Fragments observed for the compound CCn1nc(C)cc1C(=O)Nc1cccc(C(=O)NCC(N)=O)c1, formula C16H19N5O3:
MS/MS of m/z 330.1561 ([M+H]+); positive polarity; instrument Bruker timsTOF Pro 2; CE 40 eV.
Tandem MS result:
109.040	119	C5H5N2O+
118.029	32	C7H4NO+
137.072	726	C7H9N2O+
143.074	139
144.081	190
145.065	67
146.024	234	C8H4NO2+
148.076	22
160.064	27
171.067	21
172.078	50
173.072	292
188.095	54
200.083	57	C11H10N3O+
228.077	63	C12H10N3O2+
228.113	30	C13H14N3O+
256.108	999	C14H14N3O2+
